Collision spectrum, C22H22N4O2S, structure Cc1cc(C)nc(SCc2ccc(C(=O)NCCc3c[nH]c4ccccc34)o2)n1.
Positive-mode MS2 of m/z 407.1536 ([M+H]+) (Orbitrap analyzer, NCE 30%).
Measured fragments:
| m/z | intensidad |
| --- | --- |
| 81.0334 | 20 |
| 83.0490 | 10 |
| 124.0392 | 32 |
| 130.0652 | 10 |
| 141.0481 | 53 |
| 144.0808 | 55 |
| 185.0711 | 100 |
| 210.0917 | 15 |
| 222.0918 | 21 |
| 224.1075 | 11 |
| 238.0867 | 18 |
| 239.1182 | 15 |
| 250.0865 | 26 |
| 256.0972 | 9 |
| 267.1132 | 96 |
| 268.0974 | 21 |
